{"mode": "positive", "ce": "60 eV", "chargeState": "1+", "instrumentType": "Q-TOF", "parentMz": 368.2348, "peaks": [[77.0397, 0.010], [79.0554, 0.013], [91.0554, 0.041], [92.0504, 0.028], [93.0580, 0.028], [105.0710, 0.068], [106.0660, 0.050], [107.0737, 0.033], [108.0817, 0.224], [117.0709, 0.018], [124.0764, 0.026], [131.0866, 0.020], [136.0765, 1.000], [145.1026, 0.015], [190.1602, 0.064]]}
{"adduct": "[M+H]+", "neutral_mass": "367.2260", "precursor_ion": "C22H30N3O2+", "fragments": "136.0765 C8H10NO+; 108.0817 C7H10N+; 105.0710 C8H9+", "formula": "C22H29N3O2", "groups": "urea, benzene ring, pyridine", "smiles": "Cc1ccc(CNC(=O)N2CCCC(C)(c3ccccc3)CC2)c(=O)n1C", "name": "N-[(1,6-dimethyl-2-oxo-1,2-dihydropyridin-3-yl)methyl]-4-methyl-4-phenylazepane-1-carboxamide"}
